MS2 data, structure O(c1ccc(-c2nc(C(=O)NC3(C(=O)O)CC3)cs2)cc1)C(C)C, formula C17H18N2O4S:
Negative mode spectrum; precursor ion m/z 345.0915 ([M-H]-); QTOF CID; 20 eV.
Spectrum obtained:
strong (>30%): 218.0644 [C12H12NOS-] 345.0915 [C17H17N2O4S-]
medium (5-30%): 258.0949 301.1014 [C16H17N2O2S-]
weak (<5%): 175.0095 [C9H5NOS-] 258.0468 [C13H10N2O2S-]
